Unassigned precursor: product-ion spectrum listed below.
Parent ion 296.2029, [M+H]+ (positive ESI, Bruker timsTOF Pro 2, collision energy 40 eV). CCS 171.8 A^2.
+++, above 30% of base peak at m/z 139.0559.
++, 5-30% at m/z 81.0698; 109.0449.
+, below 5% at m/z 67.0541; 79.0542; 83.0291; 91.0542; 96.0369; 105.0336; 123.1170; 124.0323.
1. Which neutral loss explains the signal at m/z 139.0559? C9H19NO
2. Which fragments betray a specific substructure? 109.0449 = fluorobenzyl; 91.0542 = benzyl/tropylium
3. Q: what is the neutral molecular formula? C17H26FNO2
4. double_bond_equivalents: 5
5. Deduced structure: COc1cccc(CNC(C)(CO)C2CCCCC2)c1F
